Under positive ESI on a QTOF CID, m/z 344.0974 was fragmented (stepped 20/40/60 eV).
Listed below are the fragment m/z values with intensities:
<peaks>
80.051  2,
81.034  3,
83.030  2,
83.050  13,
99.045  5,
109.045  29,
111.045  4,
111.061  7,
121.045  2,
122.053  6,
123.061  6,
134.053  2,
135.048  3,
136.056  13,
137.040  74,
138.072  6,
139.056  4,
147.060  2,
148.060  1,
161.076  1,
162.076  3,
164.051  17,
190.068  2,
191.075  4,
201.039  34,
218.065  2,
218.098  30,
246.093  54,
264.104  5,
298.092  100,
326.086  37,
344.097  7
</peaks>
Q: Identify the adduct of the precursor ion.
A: [M+H]+
Q: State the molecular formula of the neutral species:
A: C15H18FNO5S
Q: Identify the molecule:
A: 1-({[5-fluoro-2-(methanesulfonylmethyl)phenyl]methyl}carbamoyl)cyclobutane-1-carboxylic acid
Q: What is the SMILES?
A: CS(=O)(=O)Cc1ccc(F)cc1CNC(=O)C1(C(=O)O)CCC1
